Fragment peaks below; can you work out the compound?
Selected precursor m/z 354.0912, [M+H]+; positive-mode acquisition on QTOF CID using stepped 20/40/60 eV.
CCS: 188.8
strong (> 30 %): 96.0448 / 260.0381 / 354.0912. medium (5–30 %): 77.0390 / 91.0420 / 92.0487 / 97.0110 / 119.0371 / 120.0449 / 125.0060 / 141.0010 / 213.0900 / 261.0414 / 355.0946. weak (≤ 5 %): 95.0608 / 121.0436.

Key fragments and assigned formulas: 260.0381 C13H10NO3S+, 119.0371 C7H5NO+, 91.0420 C6H5N+. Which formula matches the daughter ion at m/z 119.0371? C7H5NO+. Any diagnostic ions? 77.0390 = phenyl. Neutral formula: C18H15N3O3S. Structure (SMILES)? O=C(Nc1ccncc1)c1cccc(NS(=O)(=O)c2ccccc2)c1.
